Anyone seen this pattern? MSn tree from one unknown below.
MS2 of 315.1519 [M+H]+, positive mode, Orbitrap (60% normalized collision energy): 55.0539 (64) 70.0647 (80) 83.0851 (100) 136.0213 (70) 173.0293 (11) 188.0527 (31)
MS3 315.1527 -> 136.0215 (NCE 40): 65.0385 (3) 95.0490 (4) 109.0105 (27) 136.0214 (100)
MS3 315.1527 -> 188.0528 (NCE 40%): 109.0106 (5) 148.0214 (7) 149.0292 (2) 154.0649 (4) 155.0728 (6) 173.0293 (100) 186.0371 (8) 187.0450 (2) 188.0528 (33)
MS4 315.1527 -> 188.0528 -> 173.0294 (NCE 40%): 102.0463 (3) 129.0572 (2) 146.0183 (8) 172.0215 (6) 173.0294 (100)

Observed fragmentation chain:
C18H23N2OS+ -(C11H17NO)-> C7H6NS+
C18H23N2OS+ -(C7H13NO)-> C11H10NS+ -(CH3)-> C10H7NS+
Give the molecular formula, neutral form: C18H22N2OS. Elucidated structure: O=C(C1CCCCC1)N1CCCC1c1nc2ccccc2s1.
